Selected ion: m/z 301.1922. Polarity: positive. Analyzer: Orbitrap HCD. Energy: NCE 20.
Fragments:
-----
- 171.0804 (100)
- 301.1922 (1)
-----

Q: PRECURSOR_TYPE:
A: [M+H]+
Q: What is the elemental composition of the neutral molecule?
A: C18H24N2O2
Q: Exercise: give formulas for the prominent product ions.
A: 171.0804 C12H11O+
Q: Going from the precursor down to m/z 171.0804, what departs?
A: C6H14N2O
Q: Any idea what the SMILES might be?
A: COc1ccc2ccccc2c1CNCCN1CCOCC1
